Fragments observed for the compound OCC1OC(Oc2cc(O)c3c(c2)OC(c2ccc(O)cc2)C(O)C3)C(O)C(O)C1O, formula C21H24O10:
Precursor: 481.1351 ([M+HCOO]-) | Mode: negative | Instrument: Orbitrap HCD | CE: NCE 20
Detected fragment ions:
mz,abundance,label
125.0242,0.025,C6H5O3-
137.0243,0.026,
161.0242,0.021,C9H5O3-
273.0751,1.000,C15H13O5-
297.0750,0.021,C17H13O5-
299.0751,0.026,C13H15O8-
435.1270,0.101,C21H23O10-
